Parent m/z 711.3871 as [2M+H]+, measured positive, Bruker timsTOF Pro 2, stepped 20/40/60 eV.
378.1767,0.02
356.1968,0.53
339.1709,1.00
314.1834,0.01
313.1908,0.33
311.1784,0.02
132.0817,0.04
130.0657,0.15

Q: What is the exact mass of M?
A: 355.1896
Q: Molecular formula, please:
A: C20H25N3O3
Q: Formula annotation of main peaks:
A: 356.1968 C20H26N3O3+, 339.1709 C20H23N2O3+, 313.1908 C19H25N2O2+, 132.0817 C9H10N+, 130.0657 C9H8N+
Q: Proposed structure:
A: NC(=O)c1cn(CC(=O)N2CCC(C3CCOCC3)C2)c2ccccc12
